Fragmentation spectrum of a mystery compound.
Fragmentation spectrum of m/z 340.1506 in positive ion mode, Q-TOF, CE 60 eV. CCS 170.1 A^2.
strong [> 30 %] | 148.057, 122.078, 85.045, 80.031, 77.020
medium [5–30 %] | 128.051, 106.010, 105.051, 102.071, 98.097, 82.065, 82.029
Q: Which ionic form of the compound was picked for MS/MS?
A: [M+H]+
Q: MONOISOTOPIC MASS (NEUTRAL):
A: 339.1428
Q: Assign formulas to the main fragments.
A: 122.078 C5H10F2N+; 85.045 C5H6F+; 77.020 C3H3F2+
Q: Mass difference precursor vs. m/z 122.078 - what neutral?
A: C8H14N2O3S
Q: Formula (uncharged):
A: C13H23F2N3O3S
Q: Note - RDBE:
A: 3
Q: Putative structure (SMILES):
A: C(NC(=O)N1CCCC1C(F)F)C1CCN(S(C)(=O)=O)CC1
Q: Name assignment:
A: (2S)-2-(difluoromethyl)-N-[(1-methanesulfonylpiperidin-4-yl)methyl]pyrrolidine-1-carboxamide
